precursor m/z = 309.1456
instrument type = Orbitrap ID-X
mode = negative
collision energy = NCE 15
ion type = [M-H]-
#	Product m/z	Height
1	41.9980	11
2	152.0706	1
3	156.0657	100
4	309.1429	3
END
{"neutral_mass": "310.1529", "precursor_ion": "C15H21N2O5-", "formula": "C15H22N2O5", "smiles": "N(C(=O)NCC1(O)CCOCC1)c1ccc(OC)cc1OC"}
